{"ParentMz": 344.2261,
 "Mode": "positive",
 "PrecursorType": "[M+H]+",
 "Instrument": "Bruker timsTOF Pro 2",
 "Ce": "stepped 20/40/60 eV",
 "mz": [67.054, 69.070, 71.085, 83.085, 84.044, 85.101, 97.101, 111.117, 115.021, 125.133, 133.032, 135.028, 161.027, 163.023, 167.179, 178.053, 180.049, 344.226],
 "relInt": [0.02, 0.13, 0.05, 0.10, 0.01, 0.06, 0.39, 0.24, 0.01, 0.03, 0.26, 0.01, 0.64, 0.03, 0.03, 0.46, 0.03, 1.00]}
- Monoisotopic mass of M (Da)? 343.2181
- Calculated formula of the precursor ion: C18H34NO3S+
- Which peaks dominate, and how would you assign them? 178.053 C6H12NO3S+; 161.027 C6H9O3S+; 133.032 C5H9O2S+; 111.117 C8H15+; 97.101 C7H13+; 85.101 C6H13+; 83.085 C6H11+; 69.070 C5H9+
- Determine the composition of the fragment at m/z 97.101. C7H13+
- Product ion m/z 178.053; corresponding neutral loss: C12H22
- From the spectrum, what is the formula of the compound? C18H33NO3S
- Calculate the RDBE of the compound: 3
- Groups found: amide
- Connectivity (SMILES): CC(C)(C)C(CC1CCCCC1)NC(=O)CC1CCS(=O)(=O)C1
